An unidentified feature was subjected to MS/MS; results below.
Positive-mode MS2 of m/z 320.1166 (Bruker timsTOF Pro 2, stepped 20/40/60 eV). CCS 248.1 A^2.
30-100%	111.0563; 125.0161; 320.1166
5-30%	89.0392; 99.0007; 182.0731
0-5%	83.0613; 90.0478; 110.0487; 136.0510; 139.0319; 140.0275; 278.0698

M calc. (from [M+H]+): 320.1166 - 1.0073 = 319.1093 Da
54 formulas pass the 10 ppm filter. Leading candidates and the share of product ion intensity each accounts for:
C11H15F2N5O4 +0.4 ppm, 100%
C9H18ClN9S -0.4 ppm, 100%
C16H18ClN3O2 +1.8 ppm, 100%
C15H18N3O3P +2.3 ppm, 100%
C14H17N5O2S -3.0 ppm, 100%
Fragment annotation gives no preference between C16H18ClN3O2 and C11H15F2N5O4; C16H18ClN3O2 is the formula (+1.8 ppm, RDBE 9).
Interpretation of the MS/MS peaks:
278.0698 C13H13ClN3O2+, loss of propene (C3H6)
182.0731 C10H13ClN+, loss of C6H6N2O2
140.0275 C7H7ClN+, loss of C9H12N2O2
125.0161 C7H6Cl+, loss of C9H13N3O2; chlorobenzyl
111.0563 C5H7N2O+, loss of C11H12ClNO
89.0392 C7H5+, loss of C9H14ClN3O2
Substructure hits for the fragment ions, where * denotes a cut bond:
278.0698 *N(Cc1cccc(Cl)c1)C(=O)c1ccnc(OC)n1
182.0731 *N(Cc1cccc(Cl)c1)C(C)C
140.0275 *N(*)Cc1cccc(Cl)c1
125.0161 *Cc1cccc(Cl)c1
Note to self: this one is COc1nccc(C(=O)N(Cc2cccc(Cl)c2)C(C)C)n1, C16H18ClN3O2.
